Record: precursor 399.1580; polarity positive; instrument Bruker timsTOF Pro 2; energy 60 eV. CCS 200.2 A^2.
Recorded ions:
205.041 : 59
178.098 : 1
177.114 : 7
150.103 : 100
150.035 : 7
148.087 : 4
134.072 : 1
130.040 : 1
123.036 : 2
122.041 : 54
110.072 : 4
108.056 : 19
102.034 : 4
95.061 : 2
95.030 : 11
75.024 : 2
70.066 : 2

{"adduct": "[M+H]+", "formula": "C19H19FN6O3", "smiles": "Cn1cc(N2CCCC(NC(=O)c3nn(-c4ccccc4F)cc3O)C2=O)cn1"}
